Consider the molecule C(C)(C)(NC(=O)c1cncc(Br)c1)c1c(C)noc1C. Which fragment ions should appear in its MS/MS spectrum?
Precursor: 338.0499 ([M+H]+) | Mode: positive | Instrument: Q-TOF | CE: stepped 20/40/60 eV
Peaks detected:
#Product m/z, RelativeIntensity
77.039, 3
78.034, 3
79.042, 5
79.055, 2
80.050, 5
81.058, 4
94.065, 4
96.081, 31
98.060, 3
138.092, 61
155.945, 26
157.960, 15
183.940, 21
200.966, 100
240.997, 4
338.050, 36
Collision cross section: 175.0
